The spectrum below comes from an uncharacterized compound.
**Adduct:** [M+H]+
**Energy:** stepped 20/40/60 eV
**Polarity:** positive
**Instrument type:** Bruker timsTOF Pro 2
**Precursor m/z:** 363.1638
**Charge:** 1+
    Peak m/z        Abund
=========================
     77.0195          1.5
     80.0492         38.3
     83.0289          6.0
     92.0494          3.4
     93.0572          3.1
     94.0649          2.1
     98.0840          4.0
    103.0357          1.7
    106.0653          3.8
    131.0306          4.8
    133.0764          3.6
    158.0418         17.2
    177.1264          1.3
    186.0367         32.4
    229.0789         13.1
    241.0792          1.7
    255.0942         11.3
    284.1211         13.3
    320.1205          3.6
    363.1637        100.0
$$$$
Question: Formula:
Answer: C18H20F2N4O2
Question: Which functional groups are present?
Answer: amide, tertiary amine, pyridine, piperazine
Question: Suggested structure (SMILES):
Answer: O=C(c1ccnc(OCC(F)F)c1)N1CCN(Cc2ccncc2)CC1
